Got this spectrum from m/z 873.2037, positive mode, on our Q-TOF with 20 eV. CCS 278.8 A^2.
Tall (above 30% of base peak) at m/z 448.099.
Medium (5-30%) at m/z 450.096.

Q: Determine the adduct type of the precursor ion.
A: [2M+Na]+
Q: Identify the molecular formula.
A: C18H23N3O5S2
